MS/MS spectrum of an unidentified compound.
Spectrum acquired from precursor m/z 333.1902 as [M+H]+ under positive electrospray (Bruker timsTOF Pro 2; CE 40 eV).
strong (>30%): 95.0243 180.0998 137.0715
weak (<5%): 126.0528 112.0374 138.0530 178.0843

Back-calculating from [M+H]+, 333.1902 - 1.0073 yields a neutral mass of 332.1829 Da.
formula_candidates=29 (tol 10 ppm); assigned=C15H23F3N4O; error=+1.6 ppm; rdbe=5
Here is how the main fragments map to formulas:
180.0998 C8H13F3N+, loss of C7H11N3O
137.0715 C7H9N2O+, loss of C8H15F3N2
95.0243 C4H3N2O+, loss of C11H21F3N2
For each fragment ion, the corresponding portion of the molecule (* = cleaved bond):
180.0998 *CC1CCN(CC(F)(F)F)CC1
137.0715 *C(=O)c1ccnn1C(C)C
95.0243 *C(=O)c1ccnn1*
Identified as CC(C)n1nccc1C(=O)NCC1CCN(CC(F)(F)F)CC1 (molecular formula C15H23F3N4O).
